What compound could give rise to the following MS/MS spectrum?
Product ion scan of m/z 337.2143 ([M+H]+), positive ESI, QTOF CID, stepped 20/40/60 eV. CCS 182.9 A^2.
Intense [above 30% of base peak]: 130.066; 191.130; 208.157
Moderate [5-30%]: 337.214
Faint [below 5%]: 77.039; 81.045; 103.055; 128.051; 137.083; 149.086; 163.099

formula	C19H24N6
smiles	CNc1cc(N2CCCC2CNCc2ccc3[nH]ccc3c2)ncn1
